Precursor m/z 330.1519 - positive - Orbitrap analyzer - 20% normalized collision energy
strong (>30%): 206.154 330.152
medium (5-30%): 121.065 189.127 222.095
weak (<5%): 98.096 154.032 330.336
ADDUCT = [M+H]+
FORMULA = C19H23NO2S
SMILES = c1cc(OC)ccc1C1CCCCN(C(=O)Cc2ccsc2)C1
